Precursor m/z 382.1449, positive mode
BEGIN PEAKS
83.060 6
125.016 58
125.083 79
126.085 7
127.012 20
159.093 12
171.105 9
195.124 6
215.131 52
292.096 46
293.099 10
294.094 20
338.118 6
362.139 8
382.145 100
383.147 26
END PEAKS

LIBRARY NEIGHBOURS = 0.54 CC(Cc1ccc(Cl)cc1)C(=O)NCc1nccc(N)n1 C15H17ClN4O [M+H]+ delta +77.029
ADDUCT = [M+H]+
NEUTRAL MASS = 381.1368
CANDIDATE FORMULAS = C17H21ClFN5O2 (+2.2 ppm), C12H21F2N7O3S (-4.8 ppm), C10H24FN3O11 (-4.9 ppm), C19H20N5O2P (+5.7 ppm); 107 CHNOPSFCl formulas within 10 ppm
FORMULA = C17H21ClFN5O2
NEUTRAL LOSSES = FH (hydrogen fluoride) to 362.139
SMILES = Cn1c(C(=O)NCc2ccc(Cl)cc2)nnc1N1CCOC(CCF)C1
INSTRUMENT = Bruker timsTOF Pro 2
COLLISION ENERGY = 40 eV
CCS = 197.0
